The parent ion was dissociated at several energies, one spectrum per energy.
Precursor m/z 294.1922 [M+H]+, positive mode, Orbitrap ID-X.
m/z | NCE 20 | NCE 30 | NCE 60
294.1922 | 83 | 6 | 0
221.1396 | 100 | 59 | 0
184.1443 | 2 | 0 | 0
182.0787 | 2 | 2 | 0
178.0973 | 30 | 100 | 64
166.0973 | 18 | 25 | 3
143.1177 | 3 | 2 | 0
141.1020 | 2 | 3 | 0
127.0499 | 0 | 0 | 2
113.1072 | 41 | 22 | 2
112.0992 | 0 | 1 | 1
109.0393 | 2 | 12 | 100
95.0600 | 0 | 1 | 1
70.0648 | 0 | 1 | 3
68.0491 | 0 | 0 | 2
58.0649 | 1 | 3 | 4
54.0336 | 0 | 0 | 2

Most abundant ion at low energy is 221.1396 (C11H17N4O+); at high energy it is 109.0393 (C5H5N2O+).
formula	C14H23N5O2
smiles	CCNC(=O)CN1CCCN(C(=O)c2ccnn2C)CC1
